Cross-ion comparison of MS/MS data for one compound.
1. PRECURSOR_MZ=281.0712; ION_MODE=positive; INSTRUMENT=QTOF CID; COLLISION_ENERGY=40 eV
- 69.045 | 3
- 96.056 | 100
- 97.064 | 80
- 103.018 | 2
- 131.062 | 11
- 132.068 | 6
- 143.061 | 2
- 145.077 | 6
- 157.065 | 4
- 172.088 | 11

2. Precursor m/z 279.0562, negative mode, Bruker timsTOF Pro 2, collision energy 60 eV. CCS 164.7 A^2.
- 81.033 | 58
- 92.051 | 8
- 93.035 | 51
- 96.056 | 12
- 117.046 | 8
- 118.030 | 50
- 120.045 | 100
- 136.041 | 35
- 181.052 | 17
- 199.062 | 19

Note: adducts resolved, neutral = 280.0639 from 281.0712 as [M+H]+; 280.0635 from 279.0562 as [M-H]-.
FORMULA: C11H12N4O3S
FRAGMENTS: from the [M+H]+ precursor, 96.056 C4H6N3+, 69.045 C3H5N2+
SMILES: Cn1ccc(NS(=O)(=O)c2ccc(C(N)=O)cc2)n1
